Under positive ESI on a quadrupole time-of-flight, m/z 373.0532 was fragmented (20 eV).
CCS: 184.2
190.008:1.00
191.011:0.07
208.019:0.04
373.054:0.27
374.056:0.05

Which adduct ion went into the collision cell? [M+H]+. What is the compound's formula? C17H13ClN4O2S. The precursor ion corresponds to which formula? C17H14ClN4O2S+. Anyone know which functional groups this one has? amide; benzene ring; thiazole; aryl chloride. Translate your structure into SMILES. CC1CN(C(=O)c2csc(-c3cnccn3)n2)c2cc(Cl)ccc2O1.
